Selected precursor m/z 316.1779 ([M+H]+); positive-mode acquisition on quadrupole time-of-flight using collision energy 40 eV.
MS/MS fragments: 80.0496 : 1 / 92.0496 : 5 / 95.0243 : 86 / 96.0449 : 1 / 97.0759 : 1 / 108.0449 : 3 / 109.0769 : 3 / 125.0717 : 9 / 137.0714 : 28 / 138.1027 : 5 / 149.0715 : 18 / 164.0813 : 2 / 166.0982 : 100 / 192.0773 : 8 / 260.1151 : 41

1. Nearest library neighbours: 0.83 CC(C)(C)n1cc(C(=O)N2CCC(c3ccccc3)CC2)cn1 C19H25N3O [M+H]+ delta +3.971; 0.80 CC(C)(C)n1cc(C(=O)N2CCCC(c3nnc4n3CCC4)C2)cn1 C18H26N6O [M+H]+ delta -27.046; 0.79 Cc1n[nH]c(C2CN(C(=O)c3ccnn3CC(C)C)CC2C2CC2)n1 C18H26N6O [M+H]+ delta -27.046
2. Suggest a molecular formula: C16H21N5O2
3. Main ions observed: 260.1151 C12H14N5O2+; 192.0773 C9H10N3O2+; 166.0982 C8H12N3O+; 149.0715 C8H9N2O+; 137.0714 C7H9N2O+; 125.0717 C6H9N2O+; 95.0243 C4H3N2O+; 92.0496 C6H6N+
4. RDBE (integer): 9
5. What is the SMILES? Cn1cnc2c(c1=O)CCN(C(=O)c1cnn(C(C)(C)C)c1)C2
